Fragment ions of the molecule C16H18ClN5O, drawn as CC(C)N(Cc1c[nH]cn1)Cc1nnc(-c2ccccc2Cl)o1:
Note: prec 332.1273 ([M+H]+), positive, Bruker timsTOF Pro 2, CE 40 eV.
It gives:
72.0810/56; 81.0448/100; 138.9944/2; 152.1187/36; 181.0170/21
